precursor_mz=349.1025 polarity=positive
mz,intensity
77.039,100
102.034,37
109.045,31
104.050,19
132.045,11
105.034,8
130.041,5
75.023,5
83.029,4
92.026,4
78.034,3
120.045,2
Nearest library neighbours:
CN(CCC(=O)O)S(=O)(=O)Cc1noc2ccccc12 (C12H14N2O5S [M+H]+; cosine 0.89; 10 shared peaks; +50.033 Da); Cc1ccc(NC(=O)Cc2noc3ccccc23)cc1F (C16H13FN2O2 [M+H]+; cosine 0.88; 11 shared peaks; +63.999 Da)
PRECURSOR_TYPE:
[M+H]+
Calc. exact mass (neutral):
348.0944
Chemical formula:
C17H17FN2O3S
Identify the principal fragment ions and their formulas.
109.045 C7H6F+; 104.050 C7H6N+; 102.034 C7H4N+; 77.039 C6H5+; 75.023 C6H3+
Characteristic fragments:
109.045 = fluorobenzyl, 77.039 = phenyl
Molecular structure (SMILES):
O=S(=O)(Cc1noc2ccccc12)NCCCc1cccc(F)c1
Instrument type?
Bruker timsTOF Pro 2
Energy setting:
60 eV
Collision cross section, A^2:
173.6
